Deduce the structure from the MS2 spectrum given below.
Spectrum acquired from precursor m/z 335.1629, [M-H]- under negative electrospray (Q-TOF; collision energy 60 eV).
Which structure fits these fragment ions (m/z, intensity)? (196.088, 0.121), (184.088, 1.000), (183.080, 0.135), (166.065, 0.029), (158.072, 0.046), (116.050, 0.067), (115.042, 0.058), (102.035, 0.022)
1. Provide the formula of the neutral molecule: C18H20N6O
2. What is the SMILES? Cc1cc(C(=O)N2CCCC2c2nc(-c3ccccc3)n[nH]2)nn1C
